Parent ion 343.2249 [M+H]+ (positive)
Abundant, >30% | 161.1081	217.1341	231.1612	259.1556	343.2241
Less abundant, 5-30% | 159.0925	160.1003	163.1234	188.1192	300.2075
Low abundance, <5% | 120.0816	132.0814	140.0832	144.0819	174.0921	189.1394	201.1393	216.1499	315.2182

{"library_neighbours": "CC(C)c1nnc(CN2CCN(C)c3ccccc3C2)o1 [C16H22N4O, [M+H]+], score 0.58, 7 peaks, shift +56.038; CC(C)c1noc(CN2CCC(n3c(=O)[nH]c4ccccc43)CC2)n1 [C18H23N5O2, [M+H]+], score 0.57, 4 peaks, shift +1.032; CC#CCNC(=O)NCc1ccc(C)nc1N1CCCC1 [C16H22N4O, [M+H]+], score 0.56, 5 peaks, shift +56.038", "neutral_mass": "342.2168", "candidate_formulas": "C17H30F4O2 (-1.7 ppm), C18H26N6O (+2.4 ppm), C18H34N2S2 (+3.7 ppm), C14H32ClFN4O2 (-6.3 ppm), C11H31N6O4P (+9.3 ppm); 25 CHNOPSFCl formulas within 10 ppm", "formula": "C18H26N6O", "fragments": "217.1341 C13H17N2O+; 201.1393 C13H17N2+; 163.1234 C10H15N2+; 161.1081 C10H13N2+; 160.1003 C10H12N2+; 159.0925 C10H11N2+", "rdbe": "9", "groups": "amide; aniline nitrogen; benzene ring; piperazine", "smiles": "CC(C(=O)N1CCN(c2ccccc2)CC1)n1nnnc1C(C)(C)C", "instrument": "Bruker timsTOF Pro 2", "collision_energy": "20 eV", "ccs": "179.0"}
